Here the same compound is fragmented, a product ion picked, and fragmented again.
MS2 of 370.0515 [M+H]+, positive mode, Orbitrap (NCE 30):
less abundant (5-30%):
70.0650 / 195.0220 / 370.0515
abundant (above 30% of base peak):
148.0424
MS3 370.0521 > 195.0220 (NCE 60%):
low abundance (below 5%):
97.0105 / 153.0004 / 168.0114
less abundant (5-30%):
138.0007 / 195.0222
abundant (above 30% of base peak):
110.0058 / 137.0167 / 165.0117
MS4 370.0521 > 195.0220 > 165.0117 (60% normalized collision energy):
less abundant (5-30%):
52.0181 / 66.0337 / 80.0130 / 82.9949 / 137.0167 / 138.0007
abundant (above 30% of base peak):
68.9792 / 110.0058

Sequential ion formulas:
C14H16N3O5S2+ -(C6H9NO3S)-> C8H7N2O2S+ -(CH2O)-> C7H5N2OS+
Question: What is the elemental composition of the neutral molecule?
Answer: C14H15N3O5S2
Question: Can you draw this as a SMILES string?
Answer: CS(=O)(=O)N1CCCC1C(=O)Nc1nc2cc3c(cc2s1)OCO3
